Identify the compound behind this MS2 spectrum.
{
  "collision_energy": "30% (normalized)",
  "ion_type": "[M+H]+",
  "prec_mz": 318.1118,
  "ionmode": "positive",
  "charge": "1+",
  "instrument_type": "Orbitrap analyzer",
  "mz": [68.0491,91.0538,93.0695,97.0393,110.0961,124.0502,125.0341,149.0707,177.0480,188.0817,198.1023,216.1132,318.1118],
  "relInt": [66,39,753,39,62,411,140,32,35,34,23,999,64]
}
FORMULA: C15H16ClN5O
SMILES: O=C(c1cnccn1)N1C2CCC1CC(n1cc(Cl)cn1)C2
